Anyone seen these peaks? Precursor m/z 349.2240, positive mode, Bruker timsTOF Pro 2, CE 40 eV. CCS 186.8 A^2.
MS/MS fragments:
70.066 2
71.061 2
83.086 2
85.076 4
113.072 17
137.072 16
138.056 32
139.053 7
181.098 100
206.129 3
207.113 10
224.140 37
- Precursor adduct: [M+H]+
- Write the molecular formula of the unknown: C18H28N4O3
- Determine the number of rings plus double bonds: 7
- Structure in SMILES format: CC(C)c1cc(C(=O)N2CCN(C(=O)NC3CCCCC3)CC2)no1
- Identity: N-cyclohexyl-4-[5-(propan-2-yl)-1,2-oxazole-3-carbonyl]piperazine-1-carboxamide
